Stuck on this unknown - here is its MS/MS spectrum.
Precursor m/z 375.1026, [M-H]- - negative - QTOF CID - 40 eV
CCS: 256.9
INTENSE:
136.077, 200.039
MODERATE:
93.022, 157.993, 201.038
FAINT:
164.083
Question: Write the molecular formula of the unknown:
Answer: C18H20N2O5S
Question: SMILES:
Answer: c1cc(OC(C)C)ncc1S(=O)(=O)N1CCC(C(=O)O)c2ccccc21
